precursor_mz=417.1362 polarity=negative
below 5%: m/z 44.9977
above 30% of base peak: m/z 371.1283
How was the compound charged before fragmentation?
[M+HCOO]-
Formula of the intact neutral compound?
C17H17F5N4
Formula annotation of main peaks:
371.1283 C17H16F5N4-
How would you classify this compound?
Organoheterocyclic compounds > Piperidines > Benzylpiperidines
Please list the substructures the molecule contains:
tertiary amine; benzene ring; piperidine; trifluoromethyl; aryl fluoride
Elucidated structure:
Fc1ccc(CN2CCC(Nc3ccc(C(F)(F)F)nn3)CC2)cc1F
Which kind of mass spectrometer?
Orbitrap ID-X
Collision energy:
NCE 15%
